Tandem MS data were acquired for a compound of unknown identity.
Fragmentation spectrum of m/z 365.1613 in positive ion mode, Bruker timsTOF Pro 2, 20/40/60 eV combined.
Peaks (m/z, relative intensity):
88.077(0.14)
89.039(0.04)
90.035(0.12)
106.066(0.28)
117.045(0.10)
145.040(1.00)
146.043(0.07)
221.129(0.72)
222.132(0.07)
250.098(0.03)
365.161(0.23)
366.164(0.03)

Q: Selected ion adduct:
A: [M+H]+
Q: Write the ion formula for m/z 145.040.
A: C8H5N2O+
Q: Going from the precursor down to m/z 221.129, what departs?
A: C8H4N2O
Q: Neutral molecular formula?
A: C20H20N4O3
Q: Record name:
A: N-{4-[2-(morpholin-4-yl)-2-oxoethyl]phenyl}-1H-indazole-3-carboxamide
Q: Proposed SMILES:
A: O=C(Nc1ccc(CC(=O)N2CCOCC2)cc1)c1n[nH]c2ccccc12
